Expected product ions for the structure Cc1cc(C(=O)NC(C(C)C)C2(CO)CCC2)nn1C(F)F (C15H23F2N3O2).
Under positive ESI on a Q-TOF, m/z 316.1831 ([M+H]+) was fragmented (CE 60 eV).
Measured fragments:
over 30%: [109.041 / 159.038 [C6H5F2N2O+]]
5 to 30%: [79.055 [C6H7+] / 81.071 [C6H9+]]
up to 5%: [77.039 [C6H5+] / 81.045 / 131.043 [C5H5F2N2+]]
